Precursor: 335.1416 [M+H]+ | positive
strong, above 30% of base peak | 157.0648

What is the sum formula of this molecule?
C17H22N2O3S
Molecular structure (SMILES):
CNS(=O)(=O)C1CCN(C(=O)c2ccc3c(c2)CCC=C3)CC1
Which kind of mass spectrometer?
Orbitrap ID-X
CE:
NCE 30%
